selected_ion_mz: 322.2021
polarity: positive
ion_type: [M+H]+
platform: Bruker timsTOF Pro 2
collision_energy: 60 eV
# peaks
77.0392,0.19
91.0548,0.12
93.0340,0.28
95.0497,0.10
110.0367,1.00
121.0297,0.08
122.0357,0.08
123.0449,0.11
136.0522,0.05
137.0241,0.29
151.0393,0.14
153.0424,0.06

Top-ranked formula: C18H27NO4. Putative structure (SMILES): OCCOc1cc(C(=O)NC2CCCCCCC2)ccc1OC.
